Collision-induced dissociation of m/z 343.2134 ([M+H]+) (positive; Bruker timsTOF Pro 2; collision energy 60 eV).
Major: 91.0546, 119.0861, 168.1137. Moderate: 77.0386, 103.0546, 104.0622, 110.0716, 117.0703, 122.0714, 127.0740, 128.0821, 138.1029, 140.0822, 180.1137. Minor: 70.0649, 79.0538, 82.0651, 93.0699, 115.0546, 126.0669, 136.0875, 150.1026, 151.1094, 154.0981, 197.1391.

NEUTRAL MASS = 342.2056
PRECURSOR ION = C19H27N4O2+
FORMULA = C19H26N4O2
RDBE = 9
SMILES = C(C)c1ccccc1CC(=O)N1CCCC(c2nnc(CO)n2C)C1
